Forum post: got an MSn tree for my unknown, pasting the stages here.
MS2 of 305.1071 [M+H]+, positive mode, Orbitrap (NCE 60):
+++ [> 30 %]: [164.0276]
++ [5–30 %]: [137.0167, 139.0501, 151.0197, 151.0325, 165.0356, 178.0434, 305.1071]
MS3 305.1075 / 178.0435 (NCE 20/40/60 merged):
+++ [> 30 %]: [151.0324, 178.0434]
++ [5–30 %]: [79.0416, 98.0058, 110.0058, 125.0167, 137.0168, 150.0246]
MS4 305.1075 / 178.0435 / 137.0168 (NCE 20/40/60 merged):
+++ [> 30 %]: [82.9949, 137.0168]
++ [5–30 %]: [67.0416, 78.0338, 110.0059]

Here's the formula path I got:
C14H17N4O2S+, minus C6H9NO2 gives C8H8N3S+, minus C2H3N gives C6H5N2S+
Q: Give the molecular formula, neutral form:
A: C14H16N4O2S
Q: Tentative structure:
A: O=C(NC1CC1)C1CN(c2nc3cnccc3s2)CCO1
